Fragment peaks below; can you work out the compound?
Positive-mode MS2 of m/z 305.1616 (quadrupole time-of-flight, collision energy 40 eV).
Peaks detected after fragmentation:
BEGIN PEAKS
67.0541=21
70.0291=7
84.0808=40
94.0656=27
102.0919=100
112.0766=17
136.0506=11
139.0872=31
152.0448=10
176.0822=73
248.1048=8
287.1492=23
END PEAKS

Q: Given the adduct [M+H]+, what is the neutral mass? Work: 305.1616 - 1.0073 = 304.1543 Da.
At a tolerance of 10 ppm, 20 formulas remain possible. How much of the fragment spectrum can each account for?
C15H20N4O3 +2.6 ppm, 100%
C10H21ClN8O +5.4 ppm, 77%
C13H17FN8 -5.6 ppm, 86%
C9H21N8O2P +6.0 ppm, 100%
Rather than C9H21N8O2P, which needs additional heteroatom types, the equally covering C15H20N4O3 is selected (+2.6 ppm, RDBE 8).
Main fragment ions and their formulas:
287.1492 C15H19N4O2+, loss of water (H2O)
176.0822 C9H10N3O+, loss of C6H11NO2
139.0872 C7H11N2O+, loss of C8H10N2O2
136.0506 C6H6N3O+, loss of C9H15NO2
112.0766 C6H10NO+, loss of C9H11N3O2
102.0919 C5H12NO+, loss of C10H9N3O2
94.0656 C6H8N+, loss of C9H13N3O3
84.0808 C5H10N+, loss of C10H11N3O3
67.0541 C5H7+, loss of C10H14N4O3
Fragment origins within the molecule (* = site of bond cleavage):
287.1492 *CCN(CC(*)C)C(=O)Cc1noc(C2(C#N)CCCC2)n1
176.0822 *Cc1noc(C2(C#N)CCCC2)n1
139.0872 *c1noc(C2(*)CCCC2)n1
102.0919 *N1CCOC(C)C1
Identified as CC1CN(C(=O)Cc2noc(C3(C#N)CCCC3)n2)CCO1 (molecular formula C15H20N4O3).
